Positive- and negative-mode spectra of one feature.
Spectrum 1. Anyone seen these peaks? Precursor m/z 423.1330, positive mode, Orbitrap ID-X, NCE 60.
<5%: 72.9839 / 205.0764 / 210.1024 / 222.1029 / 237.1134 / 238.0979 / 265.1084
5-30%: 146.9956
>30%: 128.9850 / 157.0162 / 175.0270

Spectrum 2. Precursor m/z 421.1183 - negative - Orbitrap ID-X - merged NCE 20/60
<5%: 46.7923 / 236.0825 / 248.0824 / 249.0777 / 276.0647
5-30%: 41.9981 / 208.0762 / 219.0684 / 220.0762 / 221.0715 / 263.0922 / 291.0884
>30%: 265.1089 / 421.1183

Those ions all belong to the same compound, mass 422.1257 from 423.1330 as [M+H]+, 422.1256 from 421.1183 as [M-H]-.
- Write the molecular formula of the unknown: C21H19ClN6O2
- Major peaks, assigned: from the [M-H]- precursor, 291.0884 C16H11N4O2-, 265.1089 C15H13N4O-, 221.0715 C14H9N2O-, 219.0684 C13H7N4-, 41.9981 CNO-
- Structure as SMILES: CCn1cc(Cl)c(C(=O)N2CCc3c(nc4cc(-c5ccccc5)[nH]n4c3=O)C2)n1
